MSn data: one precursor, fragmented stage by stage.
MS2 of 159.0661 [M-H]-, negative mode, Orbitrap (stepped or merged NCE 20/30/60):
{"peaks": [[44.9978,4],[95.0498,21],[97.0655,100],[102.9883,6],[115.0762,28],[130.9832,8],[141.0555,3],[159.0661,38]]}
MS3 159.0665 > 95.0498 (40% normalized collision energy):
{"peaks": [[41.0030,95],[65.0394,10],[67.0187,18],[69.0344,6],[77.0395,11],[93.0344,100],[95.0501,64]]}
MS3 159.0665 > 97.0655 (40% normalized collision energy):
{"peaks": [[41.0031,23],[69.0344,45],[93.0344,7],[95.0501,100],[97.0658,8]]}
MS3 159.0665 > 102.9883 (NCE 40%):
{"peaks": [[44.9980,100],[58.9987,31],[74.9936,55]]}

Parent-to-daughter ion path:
C7H11O4- -(CH4O3)-> C6H7O-
C7H11O4- -(CH2O3)-> C6H9O-
1. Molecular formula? C7H12O4
2. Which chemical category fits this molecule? Fatty acids and conjugates
3. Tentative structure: O=C(O)CCCCCC(=O)O
4. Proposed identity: pimelic acid
